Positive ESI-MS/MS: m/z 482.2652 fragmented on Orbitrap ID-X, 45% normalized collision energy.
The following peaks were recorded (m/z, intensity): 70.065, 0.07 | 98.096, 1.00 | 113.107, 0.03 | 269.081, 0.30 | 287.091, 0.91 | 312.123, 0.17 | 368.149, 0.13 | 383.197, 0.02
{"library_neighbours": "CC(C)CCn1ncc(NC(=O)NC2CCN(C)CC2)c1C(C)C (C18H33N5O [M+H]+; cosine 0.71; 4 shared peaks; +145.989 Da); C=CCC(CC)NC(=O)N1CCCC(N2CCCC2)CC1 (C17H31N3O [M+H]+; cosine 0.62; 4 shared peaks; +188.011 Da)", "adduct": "[M+H]+", "neutral_mass": "481.2577", "candidate_formulas": "C17H39ClF3N7OS (+0.4 ppm), C27H35N3O5 (+0.5 ppm), C24H39ClF3NO3 (+1.8 ppm), C25H40NO6P (-2.9 ppm), C18H40ClF3N5O2P (+3.9 ppm); 64 CHNOPSFCl formulas within 5 ppm", "formula": "C27H35N3O5", "fragments": "368.149 C21H22NO5+; 312.123 C18H18NO4+; 269.081 C16H13O4+; 98.096 C6H12N+; 70.065 C4H8N+", "rdbe": "12", "smiles": "CCC(=O)N1CCOc2c(cc(-c3cc(OC)cc(OC)c3)cc2C(=O)NC2CCCN(C)C2)C1"}
